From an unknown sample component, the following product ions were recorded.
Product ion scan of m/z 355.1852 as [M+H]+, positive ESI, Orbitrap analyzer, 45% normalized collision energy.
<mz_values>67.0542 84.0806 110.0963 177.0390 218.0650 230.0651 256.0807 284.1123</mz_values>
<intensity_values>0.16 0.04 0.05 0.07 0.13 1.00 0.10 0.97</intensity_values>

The [M+H]+ assignment implies a neutral mass of 355.1852 - 1.0073 = 354.1779 Da.
Elemental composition C16H21F3N6 (-0.2 ppm, RDBE 8), picked from 25 formulas within 5 ppm.
Consistent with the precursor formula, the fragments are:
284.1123 C12H13F3N5+, loss of pyrrolidine (C4H9N)
256.0807 C10H9F3N5+, loss of C6H13N
230.0651 C8H7F3N5+, loss of C8H15N
218.0650 C7H7F3N5+, loss of C9H15N
110.0963 C7H12N+, loss of C9H10F3N5
84.0806 C5H10N+, loss of C11H12F3N5; tetrahydropyridinium (piperidine type)
67.0542 C5H7+, loss of C11H15F3N6
The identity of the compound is Cc1cc(N2CCCC(N3CCCC3)C2)n2nc(C(F)(F)F)nc2n1, formula C16H21F3N6.
